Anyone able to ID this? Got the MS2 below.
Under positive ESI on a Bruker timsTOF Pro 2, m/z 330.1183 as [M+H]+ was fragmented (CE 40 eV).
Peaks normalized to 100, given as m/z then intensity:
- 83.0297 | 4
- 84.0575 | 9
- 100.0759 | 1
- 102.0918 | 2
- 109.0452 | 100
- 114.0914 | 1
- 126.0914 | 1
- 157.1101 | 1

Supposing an [M+H]+ ion, M works out to 330.1183 - 1.0073 = 329.1110 Da.
Even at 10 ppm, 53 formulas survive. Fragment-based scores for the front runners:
C10H15F4N5O3 -0.2 ppm, 100%
C13H14F3N5O2 +3.2 ppm, 100%
C15H20FNO4S +4.0 ppm, 100%
Coverage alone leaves C15H20FNO4S and C10H15F4N5O3 tied. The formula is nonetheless C15H20FNO4S (+4.0 ppm, RDBE 6).
Diagnostic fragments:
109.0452 C7H6F+, loss of C8H15NO4S; fluorobenzyl
84.0575 C5H8O+, loss of C10H13FNO3S
Fragments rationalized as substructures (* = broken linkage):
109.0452 *Cc1ccccc1F
84.0575 *CC1CCCO1
The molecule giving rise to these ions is CC(C(=O)NCC1CCCO1)S(=O)(=O)Cc1ccccc1F (C15H20FNO4S).
